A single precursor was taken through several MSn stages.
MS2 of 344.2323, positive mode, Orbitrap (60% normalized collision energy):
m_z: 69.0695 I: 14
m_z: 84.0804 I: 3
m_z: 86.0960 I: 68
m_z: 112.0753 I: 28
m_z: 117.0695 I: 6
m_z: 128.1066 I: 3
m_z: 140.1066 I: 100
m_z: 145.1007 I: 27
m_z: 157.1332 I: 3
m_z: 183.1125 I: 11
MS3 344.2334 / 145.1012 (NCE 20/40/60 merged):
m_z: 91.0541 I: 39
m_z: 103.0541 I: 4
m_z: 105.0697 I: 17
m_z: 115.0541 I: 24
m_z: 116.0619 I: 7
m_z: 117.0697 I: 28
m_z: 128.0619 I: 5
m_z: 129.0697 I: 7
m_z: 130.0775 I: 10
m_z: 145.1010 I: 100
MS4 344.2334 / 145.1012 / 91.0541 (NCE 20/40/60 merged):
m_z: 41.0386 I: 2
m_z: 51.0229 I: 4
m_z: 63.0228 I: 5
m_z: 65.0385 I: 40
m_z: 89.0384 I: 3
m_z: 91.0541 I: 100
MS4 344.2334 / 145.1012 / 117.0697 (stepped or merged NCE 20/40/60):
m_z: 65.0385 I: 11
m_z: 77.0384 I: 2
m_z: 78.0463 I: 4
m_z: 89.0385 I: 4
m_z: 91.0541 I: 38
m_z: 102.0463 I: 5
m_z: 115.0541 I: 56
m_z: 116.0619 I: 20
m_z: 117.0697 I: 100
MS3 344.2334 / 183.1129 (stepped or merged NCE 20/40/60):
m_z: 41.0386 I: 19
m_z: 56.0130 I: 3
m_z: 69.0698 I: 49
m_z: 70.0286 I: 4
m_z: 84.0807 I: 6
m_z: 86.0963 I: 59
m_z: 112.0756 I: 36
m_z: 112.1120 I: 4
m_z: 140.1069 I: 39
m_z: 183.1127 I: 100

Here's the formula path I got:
C20H30N3O2+, minus C9H17N3O2 gives C11H13+, minus C4H6 gives C7H7+
C20H30N3O2+, minus C9H17N3O2 gives C11H13+, minus C2H4 gives C9H9+
C20H30N3O2+, minus C11H15N gives C9H15N2O2+
{"adduct": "[M+H]+", "formula": "C20H29N3O2", "smiles": "O=C(NCCC(=O)N1CCCCC1)NCC1CCCc2ccccc21"}
